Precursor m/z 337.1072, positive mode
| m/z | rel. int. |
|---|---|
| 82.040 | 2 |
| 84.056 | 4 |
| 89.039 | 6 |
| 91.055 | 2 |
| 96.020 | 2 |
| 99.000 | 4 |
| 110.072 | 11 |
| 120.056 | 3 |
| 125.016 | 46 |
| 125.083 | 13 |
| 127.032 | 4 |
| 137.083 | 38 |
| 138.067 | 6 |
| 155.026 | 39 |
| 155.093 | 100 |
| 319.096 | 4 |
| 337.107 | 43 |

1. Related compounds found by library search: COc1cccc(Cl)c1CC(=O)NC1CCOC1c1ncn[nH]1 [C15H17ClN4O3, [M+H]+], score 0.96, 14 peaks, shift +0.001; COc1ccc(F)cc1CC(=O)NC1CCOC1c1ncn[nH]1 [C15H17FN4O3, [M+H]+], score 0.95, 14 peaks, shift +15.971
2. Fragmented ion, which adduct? [M+H]+
3. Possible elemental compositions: C15H17ClN4O3 (+3.0 ppm), C10H22F2N2O4S2 (+3.0 ppm), C18H15F3O3 (+7.7 ppm), C12H18ClF5N2O (-8.5 ppm); 94 CHNOPSFCl formulas within 10 ppm
4. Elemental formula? C15H17ClN4O3
5. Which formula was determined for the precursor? C15H18ClN4O3+
6. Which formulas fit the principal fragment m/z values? 155.093 C6H11N4O+; 155.026 C8H8ClO+; 137.083 C6H9N4+; 125.083 C5H9N4+; 125.016 C7H6Cl+
7. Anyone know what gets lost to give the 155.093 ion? C9H7ClO2
8. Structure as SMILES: COc1ccc(Cl)cc1CC(=O)NC1CCOC1c1ncn[nH]1
9. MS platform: Bruker timsTOF Pro 2
10. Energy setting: 20/40/60 eV combined
